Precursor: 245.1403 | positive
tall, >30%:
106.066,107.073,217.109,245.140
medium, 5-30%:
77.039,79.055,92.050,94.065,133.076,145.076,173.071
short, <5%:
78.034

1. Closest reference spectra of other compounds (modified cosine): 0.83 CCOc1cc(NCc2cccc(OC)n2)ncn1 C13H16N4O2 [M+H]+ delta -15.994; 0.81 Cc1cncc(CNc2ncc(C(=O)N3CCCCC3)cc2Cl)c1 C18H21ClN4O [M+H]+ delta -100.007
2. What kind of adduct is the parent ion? [M+H]+
3. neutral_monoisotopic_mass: 244.1324
4. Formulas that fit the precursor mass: C13H16N4O (+2.5 ppm), C12H21ClN2O (-5.0 ppm), C12H20O5 (+8.0 ppm); 9 CHNOPSFCl formulas within 10 ppm
5. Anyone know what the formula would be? C13H16N4O
6. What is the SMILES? CCOc1cc(NCc2cncc(C)c2)ncn1
7. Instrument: Bruker timsTOF Pro 2
8. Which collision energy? 20/40/60 eV combined
9. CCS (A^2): 162.9
